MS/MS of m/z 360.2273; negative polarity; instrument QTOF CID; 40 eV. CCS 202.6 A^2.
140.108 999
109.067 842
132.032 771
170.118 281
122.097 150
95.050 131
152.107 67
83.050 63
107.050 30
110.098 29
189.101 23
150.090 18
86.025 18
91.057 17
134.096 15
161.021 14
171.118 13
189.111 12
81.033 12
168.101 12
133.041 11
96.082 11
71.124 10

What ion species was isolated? [M-H]-. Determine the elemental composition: C20H31N3O3. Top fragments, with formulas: 140.108 C8H14NO-; 132.032 C7H4N2O-; 109.067 C7H9O-. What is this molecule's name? N-[(4-tert-butylpyridin-3-yl)methyl]-3-(2-hydroxycyclopentyl)morpholine-4-carboxamide. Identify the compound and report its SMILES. CC(C)(C)c1ccncc1CNC(=O)N1CCOCC1C1CCCC1O.
